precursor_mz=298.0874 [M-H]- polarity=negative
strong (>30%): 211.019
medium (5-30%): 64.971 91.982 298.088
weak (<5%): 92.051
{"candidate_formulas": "C12H14F5NO2 (+0.7 ppm), C12H23ClFNS2 (+0.8 ppm), C12H17N3O4S (+2.3 ppm), C15H16F3NS (-2.9 ppm), C7H18ClN7O2S (+5.2 ppm); 43 CHNOPSFCl formulas within 10 ppm", "formula": "C12H17N3O4S", "precursor_ion": "C12H16N3O4S-", "fragments": "211.019 C8H7N2O3S-; 91.982 CH2NO2S-; 64.971 HO2S-", "smiles": "O=C(CNS(=O)(=O)N1CCOCC1)Nc1ccccc1", "instrument": "Bruker timsTOF Pro 2", "collision_energy": "stepped 20/40/60 eV", "ccs": "169.2"}
